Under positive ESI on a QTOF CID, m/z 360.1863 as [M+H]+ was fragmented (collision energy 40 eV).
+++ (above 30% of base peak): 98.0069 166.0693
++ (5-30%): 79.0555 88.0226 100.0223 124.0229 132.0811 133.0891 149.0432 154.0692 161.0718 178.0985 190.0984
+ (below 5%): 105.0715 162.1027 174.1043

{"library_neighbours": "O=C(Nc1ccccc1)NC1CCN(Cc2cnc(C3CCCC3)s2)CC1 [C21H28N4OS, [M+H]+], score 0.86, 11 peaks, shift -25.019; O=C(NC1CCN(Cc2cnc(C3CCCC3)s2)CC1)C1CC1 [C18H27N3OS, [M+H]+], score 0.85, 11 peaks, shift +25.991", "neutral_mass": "359.1780", "formula": "C18H25N5OS", "smiles": "NC(=O)c1cnn2c1CC(CNCc1cnc(C3CCCC3)s1)CC2"}
